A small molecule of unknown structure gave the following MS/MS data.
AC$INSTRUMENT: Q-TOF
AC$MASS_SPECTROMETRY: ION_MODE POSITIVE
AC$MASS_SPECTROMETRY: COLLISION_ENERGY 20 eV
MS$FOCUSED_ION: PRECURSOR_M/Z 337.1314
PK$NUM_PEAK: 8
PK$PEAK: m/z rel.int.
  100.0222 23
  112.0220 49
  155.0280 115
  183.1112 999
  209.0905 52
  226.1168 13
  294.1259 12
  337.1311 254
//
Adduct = [M+H]+
Formula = C13H19F3N4OS
Rdbe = 5
Smiles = Cc1ncc(CNC(=O)N2CCN(C(C)C(F)(F)F)CC2)s1
